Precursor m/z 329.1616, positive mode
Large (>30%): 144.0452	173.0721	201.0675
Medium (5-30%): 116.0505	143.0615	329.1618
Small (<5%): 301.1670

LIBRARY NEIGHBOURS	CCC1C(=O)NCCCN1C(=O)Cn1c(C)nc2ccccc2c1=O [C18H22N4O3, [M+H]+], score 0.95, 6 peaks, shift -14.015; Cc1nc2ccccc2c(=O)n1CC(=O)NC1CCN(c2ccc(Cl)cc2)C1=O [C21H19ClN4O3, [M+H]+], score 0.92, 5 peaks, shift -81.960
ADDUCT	[M+H]+
FORMULA	C17H20N4O3
FRAGMENTS	201.0675 C11H9N2O2+; 173.0721 C10H9N2O+; 144.0452 C9H6NO+
NAME	2-methyl-3-{2-[(2S)-2-methyl-3-oxo-1,4-diazepan-1-yl]-2-oxoethyl}-3,4-dihydroquinazolin-4-one
SMILES	Cc1nc2ccccc2c(=O)n1CC(=O)N1CCCNC(=O)C1C
INSTRUMENT	Bruker timsTOF Pro 2
COLLISION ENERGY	20/40/60 eV combined
CCS	176.3
